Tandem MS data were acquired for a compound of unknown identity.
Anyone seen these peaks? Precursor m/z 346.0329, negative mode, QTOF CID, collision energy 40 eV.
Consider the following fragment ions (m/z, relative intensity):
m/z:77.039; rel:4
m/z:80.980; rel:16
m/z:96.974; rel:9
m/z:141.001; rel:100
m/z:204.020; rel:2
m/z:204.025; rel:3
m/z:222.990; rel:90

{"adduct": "[M-H]-", "formula": "C15H13N3O3S2", "smiles": "O=C(NCc1ncc[nH]1)c1ccc(S(=O)(=O)c2ccccc2)s1"}
